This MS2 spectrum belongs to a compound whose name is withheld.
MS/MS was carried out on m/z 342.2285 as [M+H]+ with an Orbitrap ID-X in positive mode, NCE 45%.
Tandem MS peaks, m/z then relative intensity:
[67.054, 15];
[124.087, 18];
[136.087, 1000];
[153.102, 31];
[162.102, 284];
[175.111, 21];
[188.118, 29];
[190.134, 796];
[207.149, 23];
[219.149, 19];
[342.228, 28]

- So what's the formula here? C19H27N5O
- Present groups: aniline nitrogen, pyrrolidine, pyrimidine
- In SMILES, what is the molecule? CCc1cnc(N2CCC(COc3ccc(C(C)(C)C)nn3)C2)nc1
